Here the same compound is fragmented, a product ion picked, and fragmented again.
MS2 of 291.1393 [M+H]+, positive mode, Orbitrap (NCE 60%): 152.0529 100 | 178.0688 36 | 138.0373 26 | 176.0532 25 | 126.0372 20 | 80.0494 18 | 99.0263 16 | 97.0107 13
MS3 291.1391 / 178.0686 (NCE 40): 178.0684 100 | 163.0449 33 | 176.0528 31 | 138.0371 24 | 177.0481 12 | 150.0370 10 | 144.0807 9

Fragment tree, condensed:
C13H19N6S+, minus C3H7N5 gives C10H12NS+
{"formula": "C13H18N6S", "smiles": "Cn1nnnc1N1CCCC(c2nc3c(s2)CCC3)C1"}
